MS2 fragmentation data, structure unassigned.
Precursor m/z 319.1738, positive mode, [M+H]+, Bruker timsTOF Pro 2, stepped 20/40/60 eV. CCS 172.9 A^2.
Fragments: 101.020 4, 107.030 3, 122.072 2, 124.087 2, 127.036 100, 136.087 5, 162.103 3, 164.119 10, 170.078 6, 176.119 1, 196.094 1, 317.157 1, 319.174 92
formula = C17H20F2N4
smiles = Fc1ccc(CN2CCCC(c3nncn3C3CC3)C2)cc1F
name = 3-(4-cyclopropyl-4H-1,2,4-triazol-3-yl)-1-[(3,4-difluorophenyl)methyl]piperidine
